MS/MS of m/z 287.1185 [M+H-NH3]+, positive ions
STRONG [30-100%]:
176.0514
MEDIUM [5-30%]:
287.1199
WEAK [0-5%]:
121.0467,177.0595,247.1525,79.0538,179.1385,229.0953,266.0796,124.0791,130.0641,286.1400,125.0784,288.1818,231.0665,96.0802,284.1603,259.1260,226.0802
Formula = C16H18FN3O2
Smiles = NC(=O)C1CCN(Cc2ncc(-c3ccc(F)cc3)o2)CC1
Instrument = Bruker timsTOF Pro 2
Collision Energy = 20 eV
Ccs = 165.5
